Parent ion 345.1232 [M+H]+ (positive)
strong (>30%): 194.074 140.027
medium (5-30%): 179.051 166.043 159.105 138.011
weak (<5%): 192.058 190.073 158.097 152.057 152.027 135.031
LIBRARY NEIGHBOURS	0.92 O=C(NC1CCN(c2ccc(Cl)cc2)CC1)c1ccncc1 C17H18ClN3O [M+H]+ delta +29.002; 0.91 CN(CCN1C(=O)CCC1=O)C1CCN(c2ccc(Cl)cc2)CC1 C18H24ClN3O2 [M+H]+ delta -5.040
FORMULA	C16H17ClN6O
FRAGMENTS	194.074 C11H13ClN+, 166.043 C9H9ClN+, 159.105 C11H13N+, 140.027 C7H7ClN+, 138.011 C7H5ClN+
NAME	6-{[1-(4-chlorophenyl)piperidin-4-yl]amino}-1H,4H,7H-pyrazolo[3,4-d]pyrimidin-4-one
SMILES	O=c1nc(NC2CCN(c3ccc(Cl)cc3)CC2)[nH]c2[nH]ncc12
INSTRUMENT	Bruker timsTOF Pro 2
COLLISION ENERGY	40 eV
CCS	179.1
